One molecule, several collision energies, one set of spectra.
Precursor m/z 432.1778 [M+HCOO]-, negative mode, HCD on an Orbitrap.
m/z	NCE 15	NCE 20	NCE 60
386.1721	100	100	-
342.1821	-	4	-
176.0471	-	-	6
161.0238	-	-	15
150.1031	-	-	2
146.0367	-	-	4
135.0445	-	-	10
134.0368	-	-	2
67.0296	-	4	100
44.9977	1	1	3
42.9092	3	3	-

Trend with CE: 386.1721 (C20H24N3O5-) dominant early, 67.0296 (C3H3N2-) dominant late.
Question: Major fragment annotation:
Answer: 386.1721 C20H24N3O5-, 67.0296 C3H3N2-
Question: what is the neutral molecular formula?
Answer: C20H25N3O5
Question: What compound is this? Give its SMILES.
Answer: COc1cccc(CCC(=O)N2CCC(n3cc(C(=O)O)cn3)CC2)c1OC
